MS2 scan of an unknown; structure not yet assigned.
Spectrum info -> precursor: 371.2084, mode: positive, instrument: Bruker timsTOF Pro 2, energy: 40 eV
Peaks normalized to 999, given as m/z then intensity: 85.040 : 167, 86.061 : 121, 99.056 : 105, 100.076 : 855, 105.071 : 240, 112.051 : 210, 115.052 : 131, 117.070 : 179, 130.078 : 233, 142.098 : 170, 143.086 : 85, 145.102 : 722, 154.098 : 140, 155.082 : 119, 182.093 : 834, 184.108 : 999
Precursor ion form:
[M+H]+
Which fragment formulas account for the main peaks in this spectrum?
184.108 C8H14N3O2+, 182.093 C8H12N3O2+, 100.076 C5H10NO+
Formula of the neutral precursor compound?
C20H26N4O3
Connectivity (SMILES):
Cc1nnc(C2CN(C(=O)NC3CC(c4ccccc4C)C3)CC(C)O2)o1
